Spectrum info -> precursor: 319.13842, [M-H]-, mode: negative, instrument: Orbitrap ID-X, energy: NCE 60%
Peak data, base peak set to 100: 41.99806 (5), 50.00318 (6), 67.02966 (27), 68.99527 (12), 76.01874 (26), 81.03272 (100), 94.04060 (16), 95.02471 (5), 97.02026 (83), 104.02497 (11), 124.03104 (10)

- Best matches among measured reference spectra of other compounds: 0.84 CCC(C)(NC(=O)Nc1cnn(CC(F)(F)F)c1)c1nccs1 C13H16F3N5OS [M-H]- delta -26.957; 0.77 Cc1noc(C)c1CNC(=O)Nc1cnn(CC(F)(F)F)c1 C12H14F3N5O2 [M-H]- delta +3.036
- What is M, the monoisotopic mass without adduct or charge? 320.1460
- Formulas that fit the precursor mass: C15H25FO4S (-0.2 ppm), C18H22ClFN2 (+0.4 ppm), C13H19F3N4O2 (-1.0 ppm), C16H18F2N4O (+2.6 ppm), C14H24O8 (-4.4 ppm); 17 CHNOPSFCl formulas within 5 ppm
- Best-fit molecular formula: C13H19F3N4O2
- Formula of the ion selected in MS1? C13H18F3N4O2-
- Interpreted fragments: 124.03104 C5H3FN3-, 104.02497 C5H2N3-, 95.02471 C4H3N2O-, 94.04060 C4H4N3-, 81.03272 C3H3N3-, 68.99527 CF3-, 67.02966 C3H3N2-, 50.00318 C3N-
- Which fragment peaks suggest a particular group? 41.99806 = cyanate
- Report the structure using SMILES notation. CC1(C)CC(NC(=O)Nc2cnn(CC(F)(F)F)c2)CCO1
